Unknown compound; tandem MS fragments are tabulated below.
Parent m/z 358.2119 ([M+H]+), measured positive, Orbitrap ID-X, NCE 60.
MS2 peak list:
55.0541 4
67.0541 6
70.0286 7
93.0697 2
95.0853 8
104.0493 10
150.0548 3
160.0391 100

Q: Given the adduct [M+H]+, what is the neutral mass? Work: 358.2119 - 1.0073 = 357.2046 Da.
5 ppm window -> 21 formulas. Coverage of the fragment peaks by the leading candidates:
C15H28ClN7O +0.7 ppm, 100%
C14H28N7O2P +1.2 ppm, 28%
C20H27N3O3 -1.7 ppm, 100%
C13H27N9OS -3.7 ppm, 100%
Rather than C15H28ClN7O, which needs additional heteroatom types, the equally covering C20H27N3O3 is selected (-1.7 ppm, RDBE 9).
Annotated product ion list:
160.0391 C9H6NO2+, loss of C11H22N2O
104.0493 C7H6N+, loss of C13H22N2O3
95.0853 C7H11+, loss of C13H17N3O3
70.0286 C3H4NO+, loss of C17H24N2O2
67.0541 C5H7+, loss of C15H21N3O3
55.0541 C4H7+, loss of C16H21N3O3
Interpreted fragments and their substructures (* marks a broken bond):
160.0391 *C(=O)Nc1ccc(C(*)=O)cc1C
104.0493 *Nc1ccc(*)cc1C
95.0853 *CCC(C*)C1CC1
55.0541 *C(*)C1CC1
The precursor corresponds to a C20H27N3O3 species with structure Cc1cc(C(=O)N2CCOCC2)ccc1NC(=O)N1CCC(C2CC2)C1.
